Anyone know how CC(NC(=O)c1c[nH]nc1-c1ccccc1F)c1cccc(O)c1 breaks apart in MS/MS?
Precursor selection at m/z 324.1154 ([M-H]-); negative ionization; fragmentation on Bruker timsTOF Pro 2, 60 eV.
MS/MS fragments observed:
abundant, above 30% of base peak: m/z 119.0506 [C8H7O-], 141.0453 [C9H5N2-], 161.0522 [C9H6FN2-], 184.0516 [C10H6N3O-]
less abundant, 5-30%: m/z 65.0135 [C3HN2-], 112.0325, 114.0341 [C8H4N-], 118.0296 [C7H4NO-], 133.0459, 168.0340, 183.0430
low abundance, below 5%: m/z 90.0364, 93.0341 [C6H5O-], 114.0370, 140.0257, 156.0448 [C10H6NO-]
Ion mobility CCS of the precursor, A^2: 176.6
